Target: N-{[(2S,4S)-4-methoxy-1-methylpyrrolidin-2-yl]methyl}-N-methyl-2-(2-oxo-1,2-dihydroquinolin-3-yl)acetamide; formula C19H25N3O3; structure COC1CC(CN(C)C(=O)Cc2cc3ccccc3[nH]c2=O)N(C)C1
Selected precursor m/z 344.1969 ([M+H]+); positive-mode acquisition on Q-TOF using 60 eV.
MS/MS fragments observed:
158.061(100) [C10H8NO+]
130.066(72) [C9H8N+]
128.108(15) [C7H14NO+]
96.081(14) [C6H10N+]
103.055(8)
115.055(6)
128.050(6) [C9H6N+]
81.058(5) [C5H7N+]
Ion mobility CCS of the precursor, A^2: 179.4
